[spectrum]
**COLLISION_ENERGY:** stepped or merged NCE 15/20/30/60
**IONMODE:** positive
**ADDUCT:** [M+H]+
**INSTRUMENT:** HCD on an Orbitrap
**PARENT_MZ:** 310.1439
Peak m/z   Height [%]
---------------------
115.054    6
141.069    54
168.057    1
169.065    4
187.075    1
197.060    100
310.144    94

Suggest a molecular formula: C19H19NO3
Connectivity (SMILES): O=C(c1ccc(Oc2ccccc2)cc1)N1C2CCC1COC2
